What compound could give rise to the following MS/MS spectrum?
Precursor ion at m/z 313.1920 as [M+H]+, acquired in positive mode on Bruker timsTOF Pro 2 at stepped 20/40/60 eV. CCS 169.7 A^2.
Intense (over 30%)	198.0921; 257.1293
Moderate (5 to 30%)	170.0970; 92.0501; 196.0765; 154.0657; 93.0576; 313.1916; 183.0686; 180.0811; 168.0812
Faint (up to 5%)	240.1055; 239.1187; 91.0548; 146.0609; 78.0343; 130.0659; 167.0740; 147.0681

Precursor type [M+H]+; M(neutral) = 313.1920 - 1.0073 = 312.1847 Da.
Only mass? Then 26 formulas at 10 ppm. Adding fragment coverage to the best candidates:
C10H26FN6O2P +2.7 ppm, 85%
C19H24N2O2 +3.0 ppm, 98%
C9H22F2N8O2 +4.3 ppm, 84%
C11H28N4O4S +5.1 ppm, 79%
C14H25ClN6 +5.8 ppm, 78%
Going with C19H24N2O2 here - most fragments fit it, +3.0 ppm off, RDBE 9.
Proposed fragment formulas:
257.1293 C15H17N2O2+, loss of C4H8
198.0921 C13H12NO+, loss of C6H13NO
196.0765 C13H10NO+, loss of C6H15NO
170.0970 C12H12N+, loss of C7H13NO2
92.0501 C6H6N+, loss of C13H19NO2
Q: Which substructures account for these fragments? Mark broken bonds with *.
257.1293 *OCC(*)NCc1cccc(OCc2ccccn2)c1
198.0921 *Cc1cccc(OCc2ccccn2)c1
196.0765 *Cc1cccc(OCc2ccccn2)c1
92.0501 *Cc1ccccn1
Spectrum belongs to 5,5-dimethyl-N-({3-[(pyridin-2-yl)methoxy]phenyl}methyl)oxolan-3-amine (C19H24N2O2); structure given as N(Cc1cccc(OCc2ccccn2)c1)C1COC(C)(C)C1.
